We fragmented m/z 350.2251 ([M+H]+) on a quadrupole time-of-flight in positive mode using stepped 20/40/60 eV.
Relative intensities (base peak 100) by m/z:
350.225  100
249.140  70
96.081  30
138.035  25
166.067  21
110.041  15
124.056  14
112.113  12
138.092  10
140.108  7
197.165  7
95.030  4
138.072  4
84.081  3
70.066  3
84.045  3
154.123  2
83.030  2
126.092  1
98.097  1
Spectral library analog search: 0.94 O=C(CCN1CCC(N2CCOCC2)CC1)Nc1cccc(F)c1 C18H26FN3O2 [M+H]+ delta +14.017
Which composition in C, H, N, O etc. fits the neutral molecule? C19H28FN3O2
Formula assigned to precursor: C19H29FN3O2+
Proposed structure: Fc1cccc(NC(=O)CCN2CCC(N3CCCOCC3)CC2)c1
